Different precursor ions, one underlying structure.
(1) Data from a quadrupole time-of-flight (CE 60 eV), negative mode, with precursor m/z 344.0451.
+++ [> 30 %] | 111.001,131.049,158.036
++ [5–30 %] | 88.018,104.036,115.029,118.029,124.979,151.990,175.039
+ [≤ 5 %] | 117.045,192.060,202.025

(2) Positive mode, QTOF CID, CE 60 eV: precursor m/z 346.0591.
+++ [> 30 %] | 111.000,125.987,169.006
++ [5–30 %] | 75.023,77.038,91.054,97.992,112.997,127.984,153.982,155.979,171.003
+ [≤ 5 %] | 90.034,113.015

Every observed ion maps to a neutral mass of 345.0524 from 344.0451 as [M-H]-, 345.0518 from 346.0591 as [M+H]+.
FORMULA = C16H12ClN3O4
FRAGMENTS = from the [M+H]+ precursor, 169.006 C8H6ClO2+; 111.000 C6H4Cl+; 91.054 C7H7+; 77.038 C6H5+; 75.023 C6H3+
SMILES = COc1ccc(Cl)cc1C(=O)Nc1cccc(-c2noc(=O)[nH]2)c1
